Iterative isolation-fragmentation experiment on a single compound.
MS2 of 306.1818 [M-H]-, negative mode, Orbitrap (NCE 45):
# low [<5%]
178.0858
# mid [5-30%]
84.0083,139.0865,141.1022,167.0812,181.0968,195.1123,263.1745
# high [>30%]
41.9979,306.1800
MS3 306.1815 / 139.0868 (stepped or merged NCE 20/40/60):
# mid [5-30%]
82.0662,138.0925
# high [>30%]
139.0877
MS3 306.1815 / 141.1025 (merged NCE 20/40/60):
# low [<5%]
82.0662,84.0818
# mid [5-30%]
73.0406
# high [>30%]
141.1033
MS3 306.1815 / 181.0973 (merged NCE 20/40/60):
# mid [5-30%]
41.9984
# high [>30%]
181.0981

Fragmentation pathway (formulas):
C16H24N3O3-, minus C9H13NO2 gives C7H11N2O-
C16H24N3O3-, minus C9H11NO2 gives C7H13N2O-
C16H24N3O3-, minus C7H11NO gives C9H13N2O2-
1. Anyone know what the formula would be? C16H25N3O3
2. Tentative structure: C(C(=O)NC1CCCC1)N1C(=O)NC2(CCCCC2C)C1=O
